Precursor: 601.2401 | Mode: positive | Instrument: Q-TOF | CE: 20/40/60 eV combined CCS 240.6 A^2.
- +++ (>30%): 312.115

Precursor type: [2M+Na]+. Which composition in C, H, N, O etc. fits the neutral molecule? C15H19N3OS. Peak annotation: 312.115 C15H19N3NaOS+.
